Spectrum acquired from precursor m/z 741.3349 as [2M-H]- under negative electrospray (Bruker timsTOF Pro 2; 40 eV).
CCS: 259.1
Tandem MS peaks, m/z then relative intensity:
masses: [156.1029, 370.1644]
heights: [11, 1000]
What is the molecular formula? C19H24F3NO3. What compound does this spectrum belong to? 3-(1-{2-methyl-3-[3-(trifluoromethyl)phenyl]propanoyl}piperidin-3-yl)propanoic acid. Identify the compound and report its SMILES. CC(Cc1cccc(C(F)(F)F)c1)C(=O)N1CCCC(CCC(=O)O)C1.
